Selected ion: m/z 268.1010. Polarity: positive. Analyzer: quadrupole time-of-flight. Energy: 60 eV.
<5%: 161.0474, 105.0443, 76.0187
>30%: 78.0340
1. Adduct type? [M+H]+
2. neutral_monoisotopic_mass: 267.0932
3. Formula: C11H11F2N5O
4. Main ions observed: 161.0474 C7H5N4O+
5. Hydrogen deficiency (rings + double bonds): 8
6. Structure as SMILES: Cn1nnc2c(C(=O)N3CCC(F)(F)C3)ccnc21
